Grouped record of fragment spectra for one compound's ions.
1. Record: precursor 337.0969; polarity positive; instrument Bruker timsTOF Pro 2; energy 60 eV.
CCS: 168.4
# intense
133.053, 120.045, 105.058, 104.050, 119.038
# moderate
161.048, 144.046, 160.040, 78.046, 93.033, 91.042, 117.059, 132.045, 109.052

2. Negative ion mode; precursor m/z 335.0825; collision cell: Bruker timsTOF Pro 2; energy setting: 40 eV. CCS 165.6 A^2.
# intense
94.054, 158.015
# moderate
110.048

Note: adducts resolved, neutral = 336.0896 from 337.0969 as [M+H]+, 336.0898 from 335.0825 as [M-H]-.
Give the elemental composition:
C14H16N4O4S
Top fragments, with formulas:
from the [M+H]+ precursor, 160.040 C9H6NO2+; 144.046 C9H6NO+; 120.045 C7H6NO+; 105.058 C7H7N+; 104.050 C7H6N+
Elucidated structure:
O=S(=O)(c1c(C)n[nH]c1C)N1CC(C(N)=O)Oc2ccccc21
